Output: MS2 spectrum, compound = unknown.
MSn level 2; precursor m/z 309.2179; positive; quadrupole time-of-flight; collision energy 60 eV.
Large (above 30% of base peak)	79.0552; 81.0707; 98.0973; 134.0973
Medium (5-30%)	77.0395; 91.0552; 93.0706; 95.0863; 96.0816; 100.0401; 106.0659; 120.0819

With [M+H]+ as the ion type, we get M = 309.2179 - 1.0073 = 308.2106.
Formula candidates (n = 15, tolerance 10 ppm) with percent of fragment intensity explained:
C17H28N2O3 +2.0 ppm, 100%
C11H29N6O2P +5.4 ppm, 55%
C15H25FN6 -6.0 ppm, 94%
C10H25FN8O2 +7.1 ppm, 55%
Assigning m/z 100.0401 as C4H6NO2+ works for C17H28N2O3; the same peak has no subformula in C15H25FN6.
In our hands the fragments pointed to C17H28N2O3: +2.0 ppm, RDBE 5.
Subformula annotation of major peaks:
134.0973 C9H12N+, loss of C8H17NO3
100.0401 C4H6NO2+, loss of C13H23NO
98.0973 C6H12N+, loss of C11H17NO3
96.0816 C6H10N+, loss of C11H19NO3
81.0707 C6H9+, loss of C11H20N2O3
79.0552 C6H7+, loss of C11H22N2O3
77.0395 C6H5+, loss of C11H24N2O3
Cleavage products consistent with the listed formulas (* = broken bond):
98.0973 *NCC1(*)CCCC1
96.0816 *NCC1(*)CCCC1
Pretty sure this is 3-(5-tert-butyl-1,3-oxazol-2-yl)-N-{[1-(hydroxymethyl)cyclopentyl]methyl}propanamide, C17H28N2O3, SMILES CC(C)(C)c1cnc(CCC(=O)NCC2(CO)CCCC2)o1.
